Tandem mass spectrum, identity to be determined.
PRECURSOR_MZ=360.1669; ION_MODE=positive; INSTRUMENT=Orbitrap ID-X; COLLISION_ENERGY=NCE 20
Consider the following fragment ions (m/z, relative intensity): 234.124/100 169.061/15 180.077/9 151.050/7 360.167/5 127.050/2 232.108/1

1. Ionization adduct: [M+H]+
2. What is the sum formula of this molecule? C17H21N5O4
3. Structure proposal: c1c(C(=O)N2CCC(Oc3ncc(OC)cn3)CC2)nn2c1OCCC2
